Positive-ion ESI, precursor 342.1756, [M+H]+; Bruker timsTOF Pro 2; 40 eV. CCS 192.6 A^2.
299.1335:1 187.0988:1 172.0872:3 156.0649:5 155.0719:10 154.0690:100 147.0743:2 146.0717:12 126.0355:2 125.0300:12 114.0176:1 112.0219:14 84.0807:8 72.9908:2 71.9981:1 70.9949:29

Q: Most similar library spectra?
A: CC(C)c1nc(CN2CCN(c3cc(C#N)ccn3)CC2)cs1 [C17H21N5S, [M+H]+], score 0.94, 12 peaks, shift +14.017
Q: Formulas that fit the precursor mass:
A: C14H26ClF2N3O2 (+0.5 ppm), C18H23N5S (+2.7 ppm), C12H25F2N5O2S (-4.0 ppm), C14H29ClFN3OS (-6.1 ppm); 39 CHNOPSFCl formulas within 10 ppm
Q: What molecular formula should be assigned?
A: C18H23N5S
Q: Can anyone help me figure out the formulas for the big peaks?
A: 154.0690 C8H12NS+; 146.0717 C8H8N3+; 112.0219 C5H6NS+
Q: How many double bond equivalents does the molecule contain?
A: 10
Q: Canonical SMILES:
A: CCCCc1nc(CN2CCN(c3cc(C#N)ccn3)CC2)cs1
